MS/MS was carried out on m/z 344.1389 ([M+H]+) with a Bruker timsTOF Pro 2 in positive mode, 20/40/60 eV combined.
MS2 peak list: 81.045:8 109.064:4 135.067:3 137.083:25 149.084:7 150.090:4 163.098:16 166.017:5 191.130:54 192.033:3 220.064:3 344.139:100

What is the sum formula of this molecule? C16H18ClN7. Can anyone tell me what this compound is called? 5-chloro-6-[({1-[6-(methylamino)pyrimidin-4-yl]pyrrolidin-2-yl}methyl)amino]pyridine-3-carbonitrile. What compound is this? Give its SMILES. CNc1cc(N2CCCC2CNc2ncc(C#N)cc2Cl)ncn1.
